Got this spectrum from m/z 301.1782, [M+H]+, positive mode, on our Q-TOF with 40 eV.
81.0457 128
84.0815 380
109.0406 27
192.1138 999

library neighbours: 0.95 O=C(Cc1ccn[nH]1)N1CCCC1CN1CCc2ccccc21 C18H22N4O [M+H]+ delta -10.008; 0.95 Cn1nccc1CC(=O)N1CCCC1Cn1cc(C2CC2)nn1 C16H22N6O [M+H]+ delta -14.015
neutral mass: 300.1699
candidate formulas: C15H20N6O (+3.5 ppm), C17H26F2S (-4.7 ppm), C19H24O3 (-5.4 ppm), C20H22F2 (+6.6 ppm); 21 CHNOPSFCl formulas within 10 ppm
formula: C15H20N6O
fragments: 192.1138 C10H14N3O+; 84.0815 C5H10N+; 81.0457 C4H5N2+
rdbe: 9
smiles: O=C(Cc1ccn[nH]1)N1CCCC1Cn1cc(C2CC2)nn1
